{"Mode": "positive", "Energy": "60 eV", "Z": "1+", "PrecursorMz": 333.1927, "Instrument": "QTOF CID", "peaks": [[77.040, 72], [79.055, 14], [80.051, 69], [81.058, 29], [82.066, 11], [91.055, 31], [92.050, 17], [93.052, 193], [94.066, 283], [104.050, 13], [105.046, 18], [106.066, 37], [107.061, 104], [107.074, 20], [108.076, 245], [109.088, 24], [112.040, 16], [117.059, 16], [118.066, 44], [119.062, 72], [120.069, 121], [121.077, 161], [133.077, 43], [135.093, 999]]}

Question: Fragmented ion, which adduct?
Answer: [M+H]+
Question: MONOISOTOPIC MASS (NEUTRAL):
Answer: 332.1848
Question: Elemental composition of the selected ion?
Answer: C17H25N4O3+
Question: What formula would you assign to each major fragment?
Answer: 135.093 C8H11N2+, 121.077 C7H9N2+, 94.066 C6H8N+
Question: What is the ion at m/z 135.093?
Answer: C8H11N2+
Question: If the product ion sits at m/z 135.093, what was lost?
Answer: C9H14N2O3
Question: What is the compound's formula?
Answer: C17H24N4O3
Question: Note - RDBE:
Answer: 8
Question: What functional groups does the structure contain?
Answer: amide, imide, pyrazole
Question: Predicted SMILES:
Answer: CCCN(C(=O)C1CCCc2nn(C)cc21)C1CC(=O)N(C)C1=O
Question: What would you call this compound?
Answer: 2-methyl-N-(1-methyl-2,5-dioxopyrrolidin-3-yl)-N-propyl-4,5,6,7-tetrahydro-2H-indazole-4-carboxamide
